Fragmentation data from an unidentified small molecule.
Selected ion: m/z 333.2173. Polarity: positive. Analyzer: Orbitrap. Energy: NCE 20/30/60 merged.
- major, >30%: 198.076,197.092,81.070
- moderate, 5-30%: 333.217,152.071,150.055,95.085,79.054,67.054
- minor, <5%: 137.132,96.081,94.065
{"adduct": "[M+H]+", "formula": "C19H28N2O3", "groups": "amide", "smiles": "C1CCC2CCC(NC(=O)c3coc(C4CCOCC4)n3)CC2C1"}
